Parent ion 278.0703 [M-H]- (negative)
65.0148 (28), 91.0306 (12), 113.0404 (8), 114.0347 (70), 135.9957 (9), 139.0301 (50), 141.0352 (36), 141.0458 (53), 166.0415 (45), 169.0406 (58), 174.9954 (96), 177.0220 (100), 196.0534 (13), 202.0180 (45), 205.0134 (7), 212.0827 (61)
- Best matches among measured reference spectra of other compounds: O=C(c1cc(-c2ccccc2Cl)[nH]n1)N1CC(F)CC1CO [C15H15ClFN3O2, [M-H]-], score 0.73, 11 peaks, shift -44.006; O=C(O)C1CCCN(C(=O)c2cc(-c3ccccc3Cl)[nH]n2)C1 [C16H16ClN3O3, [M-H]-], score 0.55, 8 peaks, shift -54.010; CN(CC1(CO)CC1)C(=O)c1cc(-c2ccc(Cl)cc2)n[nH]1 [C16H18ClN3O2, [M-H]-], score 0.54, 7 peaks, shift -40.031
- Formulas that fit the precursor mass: C13H14ClN3O2 (+0.4 ppm), C5H16Cl2FN7O (-0.6 ppm), C19H9N3 (-7.4 ppm), C8H14FN5O3S (-9.2 ppm); 32 CHNOPSFCl formulas within 10 ppm
- Which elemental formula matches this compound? C13H14ClN3O2
- Precursor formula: C13H13ClN3O2-
- Annotate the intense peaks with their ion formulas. 212.0827 C12H10N3O-; 202.0180 C10H5ClN3-; 177.0220 C9H6ClN2-; 169.0406 C10H5N2O-; 141.0458 C9H5N2-; 139.0301 C9H3N2-; 65.0148 C3HN2-
- Equivalents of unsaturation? 8
- Can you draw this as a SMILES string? C(CO)N(C)C(=O)c1cc(-c2ccccc2Cl)[nH]n1
- MS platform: Bruker timsTOF Pro 2
- Which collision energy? 60 eV
- Collision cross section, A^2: 165.2
